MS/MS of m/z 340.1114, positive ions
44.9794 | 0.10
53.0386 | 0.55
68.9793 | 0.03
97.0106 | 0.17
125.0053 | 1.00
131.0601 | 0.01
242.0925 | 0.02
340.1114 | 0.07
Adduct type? [M+H]+
Formula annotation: C18H17N3O2S
What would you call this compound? 5-[1-(3-METHYLTHIOPHENE-2-CARBONYL)PYRROLIDIN-3-YL]-3-PHENYL-1,2,4-OXADIAZOLE
Best-matching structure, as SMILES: Cc1ccsc1C(=O)N1CCC(c2nc(-c3ccccc3)no2)C1
Instrument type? Orbitrap ID-X, MSn scans merged into one pseudo-MS2
Which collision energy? merged NCE 20/30/40/60
